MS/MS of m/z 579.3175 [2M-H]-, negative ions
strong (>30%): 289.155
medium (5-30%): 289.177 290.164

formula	C16H22N2O3
fragments	289.155 C16H21N2O3-
instrument	Bruker timsTOF Pro 2
collision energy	20 eV
ccs	237.5
